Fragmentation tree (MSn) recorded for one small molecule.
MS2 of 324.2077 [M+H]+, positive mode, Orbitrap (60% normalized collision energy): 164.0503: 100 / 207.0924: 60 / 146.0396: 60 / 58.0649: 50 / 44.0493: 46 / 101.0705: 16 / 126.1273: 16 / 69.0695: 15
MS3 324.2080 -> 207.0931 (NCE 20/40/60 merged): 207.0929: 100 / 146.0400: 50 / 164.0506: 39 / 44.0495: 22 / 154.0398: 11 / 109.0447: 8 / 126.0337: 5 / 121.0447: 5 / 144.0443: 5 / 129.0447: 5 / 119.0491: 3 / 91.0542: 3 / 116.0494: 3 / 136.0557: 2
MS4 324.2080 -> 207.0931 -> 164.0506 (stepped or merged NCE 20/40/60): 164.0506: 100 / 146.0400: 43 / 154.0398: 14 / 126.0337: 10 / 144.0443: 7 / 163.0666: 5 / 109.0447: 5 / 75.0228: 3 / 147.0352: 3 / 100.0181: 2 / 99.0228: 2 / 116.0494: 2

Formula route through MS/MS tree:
C17H27FN3O2+ -(C6H15NO)-> C11H12FN2O+ -(C2H5N)-> C9H7FNO+
What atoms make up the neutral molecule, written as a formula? C17H26FN3O2. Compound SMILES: Fc1cccc(C(O)CNC(=O)NCCN(C)C2CCCC2)c1.
